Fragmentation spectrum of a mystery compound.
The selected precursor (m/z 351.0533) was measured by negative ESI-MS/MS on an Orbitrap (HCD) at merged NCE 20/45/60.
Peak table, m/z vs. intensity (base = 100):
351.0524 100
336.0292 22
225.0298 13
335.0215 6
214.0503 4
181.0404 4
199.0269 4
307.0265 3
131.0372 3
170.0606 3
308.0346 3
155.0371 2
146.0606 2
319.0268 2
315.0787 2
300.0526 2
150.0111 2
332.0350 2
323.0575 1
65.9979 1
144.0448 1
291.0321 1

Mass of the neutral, [M-H]- basis: 351.0533 + 1.0073 = 352.0606 Da
73 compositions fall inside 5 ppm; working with C19H13ClN2O3 (-2.5 ppm; RDBE 14).
Which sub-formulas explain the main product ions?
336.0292 C18H9ClN2O3-, loss of a methyl radical (CH3)
335.0215 C18H8ClN2O3-, loss of CH4
307.0265 C17H8ClN2O2-, loss of C2H4O
225.0298 C12H5N2O3-, loss of C7H7Cl
214.0503 C12H8NO3-, loss of C7H4ClN
181.0404 C11H5N2O-, loss of C8H7ClO2
170.0606 C11H8NO-, loss of C8H4ClNO2
The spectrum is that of Antifungal agent 1, C19H13ClN2O3, SMILES Cn1c2c(c3cc(O)ccc31)C(=O)C(Nc1ccc(Cl)cc1)=CC2=O.
